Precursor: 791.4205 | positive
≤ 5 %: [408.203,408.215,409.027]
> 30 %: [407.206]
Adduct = [2M+Na]+
Formula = C21H28N4O3
Rdbe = 10
Instrument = Bruker timsTOF Pro 2
Collision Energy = 20 eV
Ccs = 283.0
